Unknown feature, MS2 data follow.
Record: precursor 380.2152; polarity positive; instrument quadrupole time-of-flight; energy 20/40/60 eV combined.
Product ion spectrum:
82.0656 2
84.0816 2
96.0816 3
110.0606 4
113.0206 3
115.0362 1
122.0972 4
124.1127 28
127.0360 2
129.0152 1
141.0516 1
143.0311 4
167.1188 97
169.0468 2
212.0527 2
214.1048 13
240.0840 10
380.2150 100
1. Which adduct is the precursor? [M+H]+
2. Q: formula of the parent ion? C20H28F2N3O2+
3. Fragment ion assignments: 240.0840 C12H12F2NO2+, 214.1048 C11H14F2NO+, 143.0311 C7H5F2O+, 124.1127 C8H14N+, 110.0606 C6H8NO+
4. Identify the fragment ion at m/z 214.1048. C11H14F2NO+
5. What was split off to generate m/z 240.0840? C8H16N2
6. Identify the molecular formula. C20H27F2N3O2
7. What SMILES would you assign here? O=C(NC1CCN(C2CC2)CC1)N1CCC(Oc2ccc(F)cc2F)CC1
